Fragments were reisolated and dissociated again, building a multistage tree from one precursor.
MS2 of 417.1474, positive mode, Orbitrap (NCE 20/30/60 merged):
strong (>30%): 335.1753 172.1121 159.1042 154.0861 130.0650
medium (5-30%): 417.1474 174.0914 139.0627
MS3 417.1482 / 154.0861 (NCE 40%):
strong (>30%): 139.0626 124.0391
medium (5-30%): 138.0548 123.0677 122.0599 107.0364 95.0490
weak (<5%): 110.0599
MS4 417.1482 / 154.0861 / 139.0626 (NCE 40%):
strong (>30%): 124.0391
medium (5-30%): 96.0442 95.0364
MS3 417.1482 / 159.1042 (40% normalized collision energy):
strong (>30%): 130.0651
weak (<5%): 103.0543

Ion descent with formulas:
C21H25N2O5S+, minus C13H13NO3S gives C8H12NO2+, minus CH3 gives C7H9NO2+
C21H25N2O5S+, minus C10H12NO5S gives C11H13N+
1. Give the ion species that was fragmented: [M+H]+
2. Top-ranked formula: C21H24N2O5S
3. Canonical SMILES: CCCn1cc(S(=O)(=O)CC(=O)Nc2ccc(OC)cc2OC)c2ccccc21
